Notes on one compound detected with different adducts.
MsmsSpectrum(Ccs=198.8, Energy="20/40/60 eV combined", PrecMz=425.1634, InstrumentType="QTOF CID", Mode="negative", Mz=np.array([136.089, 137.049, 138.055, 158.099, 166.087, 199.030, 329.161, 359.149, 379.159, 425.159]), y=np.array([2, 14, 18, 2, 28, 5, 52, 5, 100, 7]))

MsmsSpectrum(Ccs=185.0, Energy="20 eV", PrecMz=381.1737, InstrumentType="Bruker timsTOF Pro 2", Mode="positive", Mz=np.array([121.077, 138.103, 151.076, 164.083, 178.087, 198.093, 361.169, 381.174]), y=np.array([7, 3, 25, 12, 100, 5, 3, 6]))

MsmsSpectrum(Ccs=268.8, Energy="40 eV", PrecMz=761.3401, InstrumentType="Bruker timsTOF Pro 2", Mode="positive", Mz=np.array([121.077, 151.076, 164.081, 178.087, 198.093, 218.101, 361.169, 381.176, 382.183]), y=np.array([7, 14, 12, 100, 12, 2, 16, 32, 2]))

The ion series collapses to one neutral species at 380.1652 from 425.1634 as [M+HCOO]-, 380.1664 from 381.1737 as [M+H]+, 380.1664 from 761.3401 as [2M+H]+.
Which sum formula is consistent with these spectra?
C18H22F2N4O3
Which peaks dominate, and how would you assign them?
from the [M+H]+ precursor, 361.169 C18H22FN4O3+, 178.087 C10H12NO2+, 138.103 C7H12N3+
Suggested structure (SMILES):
C(=O)(NCc1cccc(OCC)c1OC(F)F)NC1CCc2[nH]ncc2C1
